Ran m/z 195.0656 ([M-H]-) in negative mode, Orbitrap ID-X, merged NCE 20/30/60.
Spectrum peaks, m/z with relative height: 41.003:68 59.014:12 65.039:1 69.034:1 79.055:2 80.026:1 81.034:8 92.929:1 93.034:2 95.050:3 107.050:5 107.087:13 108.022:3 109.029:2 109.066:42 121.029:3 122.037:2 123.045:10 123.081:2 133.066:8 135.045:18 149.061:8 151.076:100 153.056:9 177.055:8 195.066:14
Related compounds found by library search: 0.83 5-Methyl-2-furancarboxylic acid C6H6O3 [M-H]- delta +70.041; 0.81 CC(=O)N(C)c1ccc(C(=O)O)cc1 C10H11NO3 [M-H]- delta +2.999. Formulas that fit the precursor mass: C5H13ClN4O2 (+0.9 ppm), C8H14F2OS (-2.4 ppm), C11H13FS (+3.5 ppm), C10H12O4 (-3.5 ppm). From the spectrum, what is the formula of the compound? C10H12O4. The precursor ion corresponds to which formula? C10H11O4-. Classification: Organoheterocyclic compounds > Pyrans > Pyranones and derivatives. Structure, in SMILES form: Cc1oc(=O)ccc1CCCC(=O)O.
